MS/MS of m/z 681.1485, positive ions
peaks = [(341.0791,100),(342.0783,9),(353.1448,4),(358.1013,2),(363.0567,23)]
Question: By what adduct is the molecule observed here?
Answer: [2M+H]+
Question: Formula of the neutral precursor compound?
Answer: C12H15F3N2O4S
Question: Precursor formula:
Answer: C24H31F6N4O8S2+
Question: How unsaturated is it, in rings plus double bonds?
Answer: 5
Question: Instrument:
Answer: Bruker timsTOF Pro 2
Question: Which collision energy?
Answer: 20 eV
Question: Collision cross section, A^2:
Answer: 230.0
